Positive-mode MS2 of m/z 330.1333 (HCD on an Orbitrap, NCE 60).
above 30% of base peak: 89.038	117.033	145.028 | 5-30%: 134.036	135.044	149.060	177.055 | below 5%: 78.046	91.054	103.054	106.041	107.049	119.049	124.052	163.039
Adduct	[M+H]+
Precursor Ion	C18H20NO5+
Fragments	145.028 C9H5O2+; 117.033 C8H5O+; 89.038 C7H5+
Diagnostic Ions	177.055 = feruloyl acylium, 91.054 = benzyl/tropylium
Formula	C18H19NO5
Class	Cinnamic acids and derivatives / Hydroxycinnamic acids and derivatives
Smiles	COc1cc(C=CC(=O)NCC(O)c2ccc(O)cc2)ccc1O
Name	N-trans-Feruloyloctopamine
Reported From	Solanum melongena, Caroxylon tetrandrum, Solanum tuberosum, Antidesma pentandrum, among others
